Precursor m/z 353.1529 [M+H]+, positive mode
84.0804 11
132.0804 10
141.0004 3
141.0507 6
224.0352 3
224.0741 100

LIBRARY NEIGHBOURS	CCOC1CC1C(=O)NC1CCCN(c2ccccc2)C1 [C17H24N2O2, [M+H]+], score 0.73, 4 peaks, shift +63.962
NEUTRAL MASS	352.1457
CANDIDATE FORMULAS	C17H24N2O4S (-0.2 ppm), C17H21F5O2 (-1.6 ppm), C10H18F6N6O (+2.8 ppm), C23H19F3 (+4.9 ppm); 38 CHNOPSFCl formulas within 5 ppm
FORMULA	C17H24N2O4S
PRECURSOR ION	C17H25N2O4S+
SMILES	O=C(NCC1CCCO1)C1CCCCN1S(=O)(=O)c1ccccc1
INSTRUMENT	Orbitrap ID-X
COLLISION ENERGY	NCE 30
